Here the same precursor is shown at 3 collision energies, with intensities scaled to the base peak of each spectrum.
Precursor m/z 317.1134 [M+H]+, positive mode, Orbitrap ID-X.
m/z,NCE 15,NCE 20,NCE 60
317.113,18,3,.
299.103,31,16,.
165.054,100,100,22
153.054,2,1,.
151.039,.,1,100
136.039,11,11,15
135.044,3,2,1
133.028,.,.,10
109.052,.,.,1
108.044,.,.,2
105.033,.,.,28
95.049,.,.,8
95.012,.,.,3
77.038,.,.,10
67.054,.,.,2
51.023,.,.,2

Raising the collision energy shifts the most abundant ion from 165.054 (C9H9O3+) to 151.039 (C8H7O3+).
FORMULA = C16H16N2O5
SMILES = COc1ccc(C(=O)NCc2ccc(OC)c(C(=O)O)c2)cn1
